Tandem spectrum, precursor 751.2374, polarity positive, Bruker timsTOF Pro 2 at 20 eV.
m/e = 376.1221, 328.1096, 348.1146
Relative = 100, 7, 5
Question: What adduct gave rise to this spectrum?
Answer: [2M+H]+
Question: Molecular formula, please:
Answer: C17H15F2N5O3
